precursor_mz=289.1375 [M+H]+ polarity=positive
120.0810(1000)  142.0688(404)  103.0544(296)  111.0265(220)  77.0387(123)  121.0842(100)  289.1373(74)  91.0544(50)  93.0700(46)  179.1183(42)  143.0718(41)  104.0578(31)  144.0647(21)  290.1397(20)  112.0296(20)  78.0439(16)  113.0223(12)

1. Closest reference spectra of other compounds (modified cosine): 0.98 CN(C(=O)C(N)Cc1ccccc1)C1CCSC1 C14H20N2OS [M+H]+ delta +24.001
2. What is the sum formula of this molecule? C16H20N2OS
3. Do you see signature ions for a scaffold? 120.0810 = phenylalanine immonium; 91.0544 = benzyl/tropylium; 77.0387 = phenyl
4. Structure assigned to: 2-amino-N-methyl-3-phenyl-N-[2-(thiophen-2-yl)ethyl]propanamide
5. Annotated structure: CN(CCc1cccs1)C(=O)C(N)Cc1ccccc1
6. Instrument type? Bruker timsTOF Pro 2
7. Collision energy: 20/40/60 eV combined
8. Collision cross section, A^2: 164.1
